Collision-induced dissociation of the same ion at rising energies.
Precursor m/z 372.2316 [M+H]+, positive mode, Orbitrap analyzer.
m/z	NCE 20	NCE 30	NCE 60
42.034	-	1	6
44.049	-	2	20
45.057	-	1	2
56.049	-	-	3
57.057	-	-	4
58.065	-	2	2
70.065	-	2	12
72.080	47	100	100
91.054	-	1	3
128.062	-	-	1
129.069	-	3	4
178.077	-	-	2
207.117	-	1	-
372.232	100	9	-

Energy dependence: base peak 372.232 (C26H30NO+) at low CE -> 72.080 (C4H10N+) at high CE.
1. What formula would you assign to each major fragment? 72.080 C4H10N+, 70.065 C4H8N+, 44.049 C2H6N+
2. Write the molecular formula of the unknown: C26H29NO
3. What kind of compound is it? Phenylpropanoids and polyketides > Stilbenes
4. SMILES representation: CCC(=C(c1ccccc1)c1ccc(OCCN(C)C)cc1)c1ccccc1
5. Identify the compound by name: tamoxifen
